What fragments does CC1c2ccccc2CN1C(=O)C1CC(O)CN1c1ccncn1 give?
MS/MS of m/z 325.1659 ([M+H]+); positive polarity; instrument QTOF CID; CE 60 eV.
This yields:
        peak      Ion m/z    Intensity   assignment
           1      80.0375          229      C4H4N2+
           2      81.0458           25      C4H5N2+
           3      93.0452           98      C5H5N2+
           4      94.0527          188      C5H6N2+
           5     108.0563           27      C5H6N3+
           6     109.0649           29
           7     115.0543           61        C9H7+
           8     117.0579           41       C8H7N+
           9     117.0712           78        C9H9+
          10     120.0564         1000      C6H6N3+
          11     121.0638          429
          12     132.0823           25      C9H10N+
          13     134.0721           27      C7H8N3+
          14     146.0719           69      C8H8N3+
          15     148.0885           31     C8H10N3+
          16     164.0844           45    C8H10N3O+
Ion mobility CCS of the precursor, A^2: 180.4
